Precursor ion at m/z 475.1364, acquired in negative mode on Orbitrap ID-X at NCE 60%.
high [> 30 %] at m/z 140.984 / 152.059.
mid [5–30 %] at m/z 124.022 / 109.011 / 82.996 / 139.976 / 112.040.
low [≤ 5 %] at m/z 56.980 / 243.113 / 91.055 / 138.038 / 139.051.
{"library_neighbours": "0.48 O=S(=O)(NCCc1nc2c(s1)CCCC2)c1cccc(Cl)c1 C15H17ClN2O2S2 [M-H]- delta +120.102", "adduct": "[M-H]-", "candidate_formulas": "C24H18F6N4 (+0.2 ppm), C23H28N2O5S2 (-0.6 ppm), C22H24N2O10 (+1.2 ppm), C23H32Cl2FO3P (-2.8 ppm); 186 CHNOPSFCl formulas within 5 ppm", "formula": "C23H28N2O5S2", "name": "Temocapril", "smiles": "CCOC(=O)C(CCc1ccccc1)NC1CSC(c2cccs2)CN(CC(=O)O)C1=O"}
